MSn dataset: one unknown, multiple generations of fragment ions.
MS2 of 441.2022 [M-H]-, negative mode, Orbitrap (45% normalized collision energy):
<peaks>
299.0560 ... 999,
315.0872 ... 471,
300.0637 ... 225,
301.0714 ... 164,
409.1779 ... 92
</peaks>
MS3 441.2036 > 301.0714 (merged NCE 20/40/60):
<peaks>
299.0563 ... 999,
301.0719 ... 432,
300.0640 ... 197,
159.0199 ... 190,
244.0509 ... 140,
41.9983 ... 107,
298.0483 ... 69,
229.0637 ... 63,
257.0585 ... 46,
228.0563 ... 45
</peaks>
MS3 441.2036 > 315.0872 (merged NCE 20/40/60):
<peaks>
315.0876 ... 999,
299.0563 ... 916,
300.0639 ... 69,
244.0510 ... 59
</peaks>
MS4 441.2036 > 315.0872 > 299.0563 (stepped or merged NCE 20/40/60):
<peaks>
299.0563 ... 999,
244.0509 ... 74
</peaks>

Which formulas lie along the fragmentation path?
C25H25N6O2- -(C8H16N2)-> C17H9N4O2-
C25H25N6O2- -(C7H14N2)-> C18H11N4O2- -(CH4)-> C17H7N4O2-
1. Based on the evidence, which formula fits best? C25H26N6O2
2. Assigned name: Theliatinib
3. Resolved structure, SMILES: C#Cc1cccc(Nc2ncnc3cc(OC)c(NC(=O)N4CC5CCN(C)C5C4)cc23)c1
